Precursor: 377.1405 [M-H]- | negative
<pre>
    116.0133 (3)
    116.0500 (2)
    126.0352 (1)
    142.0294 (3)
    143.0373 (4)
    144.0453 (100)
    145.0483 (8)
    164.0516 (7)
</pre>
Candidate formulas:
C18H25F3O3S (+0.3 ppm), C24H26S2 (+0.5 ppm), C21H19FN4O2 (-3.8 ppm); 118 CHNOPSFCl formulas within 10 ppm
What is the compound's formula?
C21H19FN4O2
Fragment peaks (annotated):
164.0516 C9H7FNO-; 144.0453 C9H6NO-; 116.0133 C7H2NO-
Structural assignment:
C(=O)(Nc1cc(-c2ccccc2C)nn1C)c1cc2c(cc1F)NC(=O)CC2
What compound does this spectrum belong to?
7-fluoro-N-[1-methyl-3-(2-methylphenyl)-1H-pyrazol-5-yl]-2-oxo-1,2,3,4-tetrahydroquinoline-6-carboxamide
Instrument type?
Bruker timsTOF Pro 2
Collision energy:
60 eV
Collision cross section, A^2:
212.8
